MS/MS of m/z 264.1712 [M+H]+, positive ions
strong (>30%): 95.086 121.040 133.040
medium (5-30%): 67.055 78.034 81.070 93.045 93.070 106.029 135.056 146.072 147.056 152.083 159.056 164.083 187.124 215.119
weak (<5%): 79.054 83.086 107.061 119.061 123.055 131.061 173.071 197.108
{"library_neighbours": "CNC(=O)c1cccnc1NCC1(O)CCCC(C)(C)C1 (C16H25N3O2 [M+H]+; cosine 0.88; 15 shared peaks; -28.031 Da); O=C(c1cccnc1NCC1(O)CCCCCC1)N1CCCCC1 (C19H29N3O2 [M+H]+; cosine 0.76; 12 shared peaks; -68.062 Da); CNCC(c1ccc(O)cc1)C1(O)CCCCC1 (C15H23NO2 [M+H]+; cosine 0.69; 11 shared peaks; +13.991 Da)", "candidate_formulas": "C14H21N3O2 (+2.1 ppm), C11H22FN3O3 (-2.3 ppm), C13H26ClNO2 (-4.9 ppm); 7 CHNOPSFCl formulas within 10 ppm", "formula": "C14H21N3O2", "groups": "amide; alcohol; pyridine", "smiles": "CNC(=O)c1cccnc1NCC1(O)CCCCC1", "name": "2-{[(1-hydroxycyclohexyl)methyl]amino}-N-methylpyridine-3-carboxamide", "instrument": "Bruker timsTOF Pro 2", "collision_energy": "40 eV", "ccs": "162.2"}
